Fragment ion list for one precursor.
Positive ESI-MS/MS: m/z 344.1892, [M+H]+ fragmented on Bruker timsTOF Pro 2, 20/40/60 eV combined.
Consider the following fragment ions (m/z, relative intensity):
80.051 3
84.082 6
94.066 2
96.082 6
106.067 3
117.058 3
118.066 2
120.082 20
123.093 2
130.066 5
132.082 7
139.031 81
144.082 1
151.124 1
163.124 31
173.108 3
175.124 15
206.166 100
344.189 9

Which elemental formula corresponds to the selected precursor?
C18H23FN5O+
If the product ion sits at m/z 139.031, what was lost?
C12H19N3
Identify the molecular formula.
C18H22FN5O
SMILES:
CN(CC1CCN(C)C1c1cccnc1)C(=O)Nc1ccncc1F
